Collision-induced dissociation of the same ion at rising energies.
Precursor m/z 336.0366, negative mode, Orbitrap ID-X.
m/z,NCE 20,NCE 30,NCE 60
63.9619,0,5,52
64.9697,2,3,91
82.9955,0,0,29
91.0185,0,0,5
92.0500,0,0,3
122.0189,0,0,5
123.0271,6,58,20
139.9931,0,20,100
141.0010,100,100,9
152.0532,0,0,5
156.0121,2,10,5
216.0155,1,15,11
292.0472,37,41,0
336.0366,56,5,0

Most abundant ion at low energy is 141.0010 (C6H5O2S-); at high energy it is 139.9931 (C6H4O2S-).
{"adduct": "[M-H]-", "fragments": "292.0472 C14H14NO2S2-, 216.0155 C8H10NO2S2-, 156.0121 C6H6NO2S-, 141.0010 C6H5O2S-, 139.9931 C6H4O2S-, 123.0271 C7H7S-, 82.9955 C4H3S-, 64.9697 HO2S-", "formula": "C15H15NO4S2", "smiles": "O=C(O)c1ccc(S(=O)(=O)N2CCCC2c2ccsc2)cc1"}
